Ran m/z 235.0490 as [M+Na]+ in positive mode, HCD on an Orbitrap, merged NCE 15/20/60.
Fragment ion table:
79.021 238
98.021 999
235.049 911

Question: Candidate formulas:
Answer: C9H9FN2O3 (+0.3 ppm), C7H11F3N2S (+1.3 ppm), C11H13ClO2 (-3.0 ppm); 5 CHNOPSFCl formulas within 5 ppm
Question: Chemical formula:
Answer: C9H9FN2O3
Question: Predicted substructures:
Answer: carboxylic acid; urea; benzene ring; aryl fluoride
Question: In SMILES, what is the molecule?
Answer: O=C(O)CNC(=O)Nc1ccccc1F
